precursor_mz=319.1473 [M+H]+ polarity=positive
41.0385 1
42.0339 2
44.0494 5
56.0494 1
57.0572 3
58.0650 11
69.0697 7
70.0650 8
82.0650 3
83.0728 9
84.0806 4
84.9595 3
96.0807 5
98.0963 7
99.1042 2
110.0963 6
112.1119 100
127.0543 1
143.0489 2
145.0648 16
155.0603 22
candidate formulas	C17H22N2O2S (-0.6 ppm), C14H20F2N2O4 (+2.9 ppm), C10H19FN8OS (+4.3 ppm); 24 CHNOPSFCl formulas within 5 ppm
formula	C17H22N2O2S
fragments	112.1119 C7H14N+; 98.0963 C6H12N+; 83.0728 C5H9N+; 70.0650 C4H8N+; 58.0650 C3H8N+
diagnostic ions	84.0806 = tetrahydropyridinium (piperidine type)
smiles	C1CN(C)CCC1CNS(=O)(=O)c1cccc2ccccc12
instrument	Orbitrap ID-X
collision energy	60% (normalized)
